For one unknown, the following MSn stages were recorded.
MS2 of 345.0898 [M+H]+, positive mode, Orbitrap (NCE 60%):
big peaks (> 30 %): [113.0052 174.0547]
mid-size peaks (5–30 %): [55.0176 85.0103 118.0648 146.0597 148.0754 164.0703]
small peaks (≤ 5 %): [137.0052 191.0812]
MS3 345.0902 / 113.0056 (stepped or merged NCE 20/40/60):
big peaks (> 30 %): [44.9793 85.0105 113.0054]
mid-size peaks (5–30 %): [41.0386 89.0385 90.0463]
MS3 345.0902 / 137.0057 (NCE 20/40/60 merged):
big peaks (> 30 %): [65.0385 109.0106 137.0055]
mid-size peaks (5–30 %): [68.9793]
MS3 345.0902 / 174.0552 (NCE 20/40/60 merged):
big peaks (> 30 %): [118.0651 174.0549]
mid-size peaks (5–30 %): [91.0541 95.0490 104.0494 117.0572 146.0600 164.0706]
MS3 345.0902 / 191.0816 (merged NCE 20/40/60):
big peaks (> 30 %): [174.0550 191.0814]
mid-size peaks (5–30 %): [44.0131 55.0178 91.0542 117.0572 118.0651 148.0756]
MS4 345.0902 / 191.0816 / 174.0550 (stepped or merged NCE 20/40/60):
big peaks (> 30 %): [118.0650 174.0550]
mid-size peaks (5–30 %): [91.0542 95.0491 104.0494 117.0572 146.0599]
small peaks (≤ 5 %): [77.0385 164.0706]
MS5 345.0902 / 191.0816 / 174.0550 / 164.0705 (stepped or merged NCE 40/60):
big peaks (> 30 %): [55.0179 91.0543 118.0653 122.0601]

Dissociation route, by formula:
C17H17N2O4S+, minus C10H12N2O3 gives C7H5OS+
C17H17N2O4S+, minus C7H9NO2S gives C10H8NO2+
C17H17N2O4S+, minus C7H6O2S gives C10H11N2O2+, minus H3N gives C10H8NO2+
Which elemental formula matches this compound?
C17H16N2O4S
Assigned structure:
O=C(O)CC(NC(=O)c1ccc2c(c1)CCC(=O)N2)c1cccs1
